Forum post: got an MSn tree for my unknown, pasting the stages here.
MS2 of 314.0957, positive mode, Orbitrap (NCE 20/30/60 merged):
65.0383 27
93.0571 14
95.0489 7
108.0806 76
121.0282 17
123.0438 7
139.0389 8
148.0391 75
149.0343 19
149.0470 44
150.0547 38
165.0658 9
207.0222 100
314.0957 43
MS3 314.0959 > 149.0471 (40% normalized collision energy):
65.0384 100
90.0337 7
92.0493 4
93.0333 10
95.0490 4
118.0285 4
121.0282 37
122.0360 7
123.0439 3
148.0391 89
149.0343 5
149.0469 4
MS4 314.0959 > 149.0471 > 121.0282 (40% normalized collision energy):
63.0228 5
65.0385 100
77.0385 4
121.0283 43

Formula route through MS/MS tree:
C16H16N3O2S+ -(C8H9N2S)-> C8H7NO2+ -(CH2N)-> C7H5O2+
Q: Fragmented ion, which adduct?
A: [M+H]+
Q: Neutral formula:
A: C16H15N3O2S
Q: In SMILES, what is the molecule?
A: Cc1cccc(NC(=S)NN=Cc2ccc3c(c2)OCO3)c1
